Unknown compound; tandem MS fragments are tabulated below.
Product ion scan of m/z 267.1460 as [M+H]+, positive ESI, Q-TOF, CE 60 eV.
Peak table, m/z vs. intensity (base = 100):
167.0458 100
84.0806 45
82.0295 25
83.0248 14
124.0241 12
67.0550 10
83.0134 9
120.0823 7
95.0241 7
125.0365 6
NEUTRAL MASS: 266.1379
PRECURSOR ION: C12H19N4O3+
FRAGMENTS: 167.0458 C7H7N2O3+; 95.0241 C4H3N2O+; 84.0806 C5H10N+; 82.0295 C4H4NO+; 67.0550 C5H7+
DIAGNOSTIC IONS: 84.0806 = tetrahydropyridinium (piperidine type)
FORMULA: C12H18N4O3
RDBE: 6
GROUPS: amide; methoxy; secondary amine; piperidine; pyrimidine
SMILES: COc1ncnc(OC)c1C(=O)NC1CCNCC1
